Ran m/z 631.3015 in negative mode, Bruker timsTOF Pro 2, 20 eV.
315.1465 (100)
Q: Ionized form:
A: [2M-H]-
Q: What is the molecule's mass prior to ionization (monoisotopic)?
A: 316.1535
Q: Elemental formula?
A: C16H20N4O3
